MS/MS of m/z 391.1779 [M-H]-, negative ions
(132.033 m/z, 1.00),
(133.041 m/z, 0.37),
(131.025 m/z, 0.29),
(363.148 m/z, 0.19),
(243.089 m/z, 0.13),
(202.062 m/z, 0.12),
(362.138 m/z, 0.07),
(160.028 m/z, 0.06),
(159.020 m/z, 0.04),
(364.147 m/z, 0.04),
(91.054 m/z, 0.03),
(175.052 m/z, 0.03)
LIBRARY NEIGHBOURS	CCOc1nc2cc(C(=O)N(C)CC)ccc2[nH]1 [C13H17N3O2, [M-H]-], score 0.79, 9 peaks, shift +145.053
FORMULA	C22H24N4O3
PRECURSOR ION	C22H23N4O3-
FRAGMENTS	363.148 C20H19N4O3-; 243.089 C12H11N4O2-; 202.062 C10H8N3O2-; 132.033 C7H4N2O-; 131.025 C7H3N2O-
SMILES	CCOc1nc2cc(C(=O)N3CCN(C(=O)c4ccc(C)cc4)CC3)ccc2[nH]1
INSTRUMENT	Bruker timsTOF Pro 2
COLLISION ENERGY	60 eV
CCS	211.2
